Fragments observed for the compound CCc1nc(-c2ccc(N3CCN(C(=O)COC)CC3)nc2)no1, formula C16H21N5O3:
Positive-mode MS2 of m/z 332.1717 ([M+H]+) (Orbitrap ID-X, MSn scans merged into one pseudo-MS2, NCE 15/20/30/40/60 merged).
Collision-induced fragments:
(45.0335, 22);(56.0494, 7);(57.0332, 3);(82.0286, 6);(82.0650, 5);(116.0705, 16);(135.0665, 6);(136.0505, 11);(147.0664, 4);(159.0665, 5);(161.0821, 39);(162.0662, 5);(173.0822, 2);(187.0978, 12);(202.1087, 7);(204.1243, 6);(217.1086, 7);(243.1241, 3);(276.1456, 100);(332.1717, 61)
